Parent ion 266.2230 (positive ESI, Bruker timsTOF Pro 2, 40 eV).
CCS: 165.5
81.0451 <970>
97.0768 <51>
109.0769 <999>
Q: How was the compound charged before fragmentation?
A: [M+H]+
Q: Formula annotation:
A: C15H27N3O
Q: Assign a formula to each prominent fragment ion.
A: 109.0769 C6H9N2+; 97.0768 C5H9N2+; 81.0451 C4H5N2+
Q: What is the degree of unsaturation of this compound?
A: 4
Q: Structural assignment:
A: CCn1nccc1CNCC1CCOC1C(C)(C)C
